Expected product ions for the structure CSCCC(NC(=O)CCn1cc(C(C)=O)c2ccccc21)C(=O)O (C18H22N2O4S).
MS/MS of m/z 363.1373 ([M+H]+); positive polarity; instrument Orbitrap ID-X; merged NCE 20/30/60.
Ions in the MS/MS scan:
# MAJOR, >30%
130.0648 [C9H8N+]; 172.0756 [C11H10NO+]; 227.1178 [C14H15N2O+]; 321.1266 [C16H21N2O3S+]
# MODERATE, 5-30%
43.0177 [C2H3O+]; 56.0493 [C3H6N+]; 104.0526 [C4H10NS+]; 150.0583 [C5H12NO2S+]; 168.0805 [C12H10N+]; 214.0863 [C13H12NO2+]; 273.1233 [C15H17N2O3+]; 363.1369 [C18H23N2O4S+]
# MINOR, <5%
61.0103 [C2H5S+]; 133.0316 [C5H9O2S+]; 269.1282 [C16H17N2O2+]; 275.1212 [C15H19N2OS+]
